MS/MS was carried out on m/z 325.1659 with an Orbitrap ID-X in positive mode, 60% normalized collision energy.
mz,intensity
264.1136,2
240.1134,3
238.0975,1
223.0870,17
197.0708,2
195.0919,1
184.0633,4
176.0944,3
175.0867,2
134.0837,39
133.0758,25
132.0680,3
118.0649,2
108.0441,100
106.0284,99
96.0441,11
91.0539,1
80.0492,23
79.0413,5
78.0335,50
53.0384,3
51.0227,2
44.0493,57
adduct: [M+H]+
formula: C18H20N4O2
groups: amide; primary amine; benzene ring; pyridine
smiles: CC(N)CC(=O)Nc1ccc2c(c1)CCN2C(=O)c1cccnc1
